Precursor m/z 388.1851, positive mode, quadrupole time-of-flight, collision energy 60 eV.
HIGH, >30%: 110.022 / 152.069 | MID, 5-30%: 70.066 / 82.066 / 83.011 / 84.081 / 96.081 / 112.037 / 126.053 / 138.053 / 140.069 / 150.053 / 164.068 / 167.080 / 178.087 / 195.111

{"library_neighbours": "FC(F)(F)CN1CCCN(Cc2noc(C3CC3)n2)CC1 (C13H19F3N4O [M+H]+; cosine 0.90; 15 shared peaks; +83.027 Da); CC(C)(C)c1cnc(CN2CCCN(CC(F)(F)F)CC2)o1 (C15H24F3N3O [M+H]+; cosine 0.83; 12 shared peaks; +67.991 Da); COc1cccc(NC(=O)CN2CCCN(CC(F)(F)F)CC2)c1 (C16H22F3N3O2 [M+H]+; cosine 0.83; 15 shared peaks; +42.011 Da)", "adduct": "[M+H]+", "neutral_mass": "387.1770", "candidate_formulas": "C15H34ClN3O2S2 (-0.7 ppm), C18H24F3N3O3 (+2.2 ppm), C19H31FNO2PS (-4.9 ppm); 79 CHNOPSFCl formulas within 10 ppm", "formula": "C18H24F3N3O3", "smiles": "O=C(CN1CCCN(CC(F)(F)F)CC1)Nc1ccc2c(c1)OCCCO2"}
